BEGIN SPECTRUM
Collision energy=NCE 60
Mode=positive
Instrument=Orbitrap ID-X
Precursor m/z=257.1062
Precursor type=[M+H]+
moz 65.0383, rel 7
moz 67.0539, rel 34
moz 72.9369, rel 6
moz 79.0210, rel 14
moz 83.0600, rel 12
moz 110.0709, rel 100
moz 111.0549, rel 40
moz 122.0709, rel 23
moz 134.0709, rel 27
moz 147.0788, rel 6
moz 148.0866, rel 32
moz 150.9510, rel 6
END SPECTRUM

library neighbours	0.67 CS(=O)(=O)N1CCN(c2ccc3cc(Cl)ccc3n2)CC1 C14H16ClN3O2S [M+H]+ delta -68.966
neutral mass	256.0994
formula	C10H16N4O2S
fragments	148.0866 C8H10N3+; 147.0788 C8H9N3+; 134.0709 C7H8N3+; 122.0709 C6H8N3+; 110.0709 C5H8N3+; 67.0539 C5H7+; 65.0383 C5H5+
smiles	Cc1cnc(NCC2(S(N)(=O)=O)CCC2)nc1
